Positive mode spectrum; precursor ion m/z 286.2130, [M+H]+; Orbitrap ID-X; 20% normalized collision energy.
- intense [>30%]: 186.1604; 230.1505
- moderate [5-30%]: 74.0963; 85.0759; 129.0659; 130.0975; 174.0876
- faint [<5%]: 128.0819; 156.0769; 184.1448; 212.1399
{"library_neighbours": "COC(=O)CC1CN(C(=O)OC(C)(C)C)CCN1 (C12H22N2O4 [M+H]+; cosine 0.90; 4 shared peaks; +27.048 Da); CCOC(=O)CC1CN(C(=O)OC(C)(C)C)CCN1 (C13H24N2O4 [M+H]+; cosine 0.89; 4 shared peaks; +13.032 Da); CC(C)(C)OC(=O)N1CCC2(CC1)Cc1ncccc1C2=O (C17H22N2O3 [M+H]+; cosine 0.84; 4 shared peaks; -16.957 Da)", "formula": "C14H27N3O3", "neutral_losses": "C4H8 (butene) to 230.1505, C5H8O2 (a Boc group, as isobutene + CO2) to 186.1604", "smiles": "CC(C)(C)NC(=O)C1CN(C(=O)OC(C)(C)C)CCN1"}
